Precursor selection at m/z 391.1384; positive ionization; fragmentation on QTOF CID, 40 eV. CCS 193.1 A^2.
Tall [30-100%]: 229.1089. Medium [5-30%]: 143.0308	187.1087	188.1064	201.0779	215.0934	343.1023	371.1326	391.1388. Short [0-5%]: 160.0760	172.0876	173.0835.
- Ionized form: [M+H]+
- Best-fit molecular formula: C19H17F3N4O2
- Predicted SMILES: CCn1cnnc1-c1cccc(NC(=O)COc2cccc(C(F)(F)F)c2)c1
- Compound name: N-[3-(4-ethyl-4H-1,2,4-triazol-3-yl)phenyl]-2-[3-(trifluoromethyl)phenoxy]acetamide
